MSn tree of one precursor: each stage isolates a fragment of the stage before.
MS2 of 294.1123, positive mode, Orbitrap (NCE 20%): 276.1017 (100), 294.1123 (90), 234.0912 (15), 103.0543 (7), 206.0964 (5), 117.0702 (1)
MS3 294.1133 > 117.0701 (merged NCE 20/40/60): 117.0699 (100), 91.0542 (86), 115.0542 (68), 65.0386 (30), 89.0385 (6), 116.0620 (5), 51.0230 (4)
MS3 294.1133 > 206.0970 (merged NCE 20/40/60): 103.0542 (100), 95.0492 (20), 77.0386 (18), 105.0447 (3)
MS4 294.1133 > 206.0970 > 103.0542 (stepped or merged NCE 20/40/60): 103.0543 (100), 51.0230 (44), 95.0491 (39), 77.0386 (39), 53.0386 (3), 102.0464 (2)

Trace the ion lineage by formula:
C18H16NO3+ -(C3H4O3)-> C15H12N+
ADDUCT	[M+H]+
FORMULA	C18H15NO3
SMILES	O=C(O)CCc1nc(-c2ccccc2)c(-c2ccccc2)o1
NAME	oxaprozin
